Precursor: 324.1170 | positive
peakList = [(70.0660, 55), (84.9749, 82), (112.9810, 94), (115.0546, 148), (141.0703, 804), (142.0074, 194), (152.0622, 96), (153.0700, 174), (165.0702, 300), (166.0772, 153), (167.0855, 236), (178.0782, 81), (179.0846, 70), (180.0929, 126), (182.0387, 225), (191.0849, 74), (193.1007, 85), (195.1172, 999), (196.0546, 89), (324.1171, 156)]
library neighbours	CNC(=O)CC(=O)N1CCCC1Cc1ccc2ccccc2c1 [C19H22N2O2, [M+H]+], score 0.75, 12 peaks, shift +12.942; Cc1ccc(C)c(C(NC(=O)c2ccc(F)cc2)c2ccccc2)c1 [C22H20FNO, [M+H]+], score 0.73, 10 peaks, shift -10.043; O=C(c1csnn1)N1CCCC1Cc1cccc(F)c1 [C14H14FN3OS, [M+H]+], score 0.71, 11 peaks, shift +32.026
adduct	[M+H]+
neutral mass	323.1092
formula	C18H17N3OS
fragments	195.1172 C15H15+, 182.0387 C7H8N3OS+, 167.0855 C13H11+, 165.0702 C13H9+, 141.0703 C11H9+
rdbe	12
smiles	O=C(c1csnn1)N1CCCC1Cc1cccc2ccccc12
instrument	Bruker timsTOF Pro 2
collision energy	stepped 20/40/60 eV
ccs	165.5
